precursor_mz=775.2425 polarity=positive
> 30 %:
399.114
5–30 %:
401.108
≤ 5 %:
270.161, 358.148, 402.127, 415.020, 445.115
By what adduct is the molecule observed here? [2M+Na]+
Theoretical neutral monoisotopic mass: 376.1257
What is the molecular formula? C19H21FN2O3S
Instrument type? Bruker timsTOF Pro 2
Which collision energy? 20 eV
CCS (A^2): 265.7
